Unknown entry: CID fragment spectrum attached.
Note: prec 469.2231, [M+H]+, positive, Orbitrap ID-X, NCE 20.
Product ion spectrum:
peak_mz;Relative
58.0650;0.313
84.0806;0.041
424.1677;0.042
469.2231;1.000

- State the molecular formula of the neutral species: C28H28N4O3
- Structural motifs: imide; tertiary amine; benzene ring; indole
- SMILES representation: N1C(=O)C2=C(C1=O)c1cn(c3ccccc13)CCC(CN(C)C)OCCn1cc2c2ccccc21
- Name: Ruboxistaurin
